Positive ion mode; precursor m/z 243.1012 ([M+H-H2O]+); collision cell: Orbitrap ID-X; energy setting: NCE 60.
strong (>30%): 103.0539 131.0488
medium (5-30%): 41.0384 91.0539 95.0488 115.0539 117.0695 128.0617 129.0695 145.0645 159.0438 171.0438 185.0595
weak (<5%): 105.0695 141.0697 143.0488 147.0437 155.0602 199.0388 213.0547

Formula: C15H16O4
Smiles: COc1ccc2ccc(=O)oc2c1CC=C(C)CO
Name: Micromarin F
Reported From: Micromelum minutum
